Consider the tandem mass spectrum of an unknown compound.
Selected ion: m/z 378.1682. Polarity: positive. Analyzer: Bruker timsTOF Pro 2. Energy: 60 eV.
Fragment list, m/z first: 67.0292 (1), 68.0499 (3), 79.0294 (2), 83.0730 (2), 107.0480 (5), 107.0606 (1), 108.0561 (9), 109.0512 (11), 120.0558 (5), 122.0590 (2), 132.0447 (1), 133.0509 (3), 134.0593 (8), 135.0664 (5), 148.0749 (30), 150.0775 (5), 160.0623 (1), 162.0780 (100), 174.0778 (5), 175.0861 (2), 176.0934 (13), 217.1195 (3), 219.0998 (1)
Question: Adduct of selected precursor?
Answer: [M+H]+
Question: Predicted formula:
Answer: C19H19N7O2
Question: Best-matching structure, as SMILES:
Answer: Cc1cc(N2CCN(C(=O)COc3ccccc3C#N)CC2)n2ncnc2n1
